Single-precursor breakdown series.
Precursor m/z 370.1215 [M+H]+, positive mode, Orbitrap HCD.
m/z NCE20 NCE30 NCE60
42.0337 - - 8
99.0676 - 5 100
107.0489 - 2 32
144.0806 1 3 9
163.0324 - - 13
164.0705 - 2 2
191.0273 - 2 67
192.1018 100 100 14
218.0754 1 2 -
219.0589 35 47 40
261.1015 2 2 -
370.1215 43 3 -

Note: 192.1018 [C11H14NO2+] is the top peak at low CE, replaced by 99.0676 [C5H9NO+] once the energy is high.
Q: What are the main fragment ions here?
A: 219.0589 C11H11N2OS+, 192.1018 C11H14NO2+, 191.0273 C9H7N2OS+, 163.0324 C8H7N2S+, 107.0489 C7H7O+, 99.0676 C5H9NO+
Q: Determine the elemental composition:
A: C19H19N3O3S
Q: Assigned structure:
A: O=C(COc1ccccc1)NCCCn1nc(-c2cccs2)ccc1=O
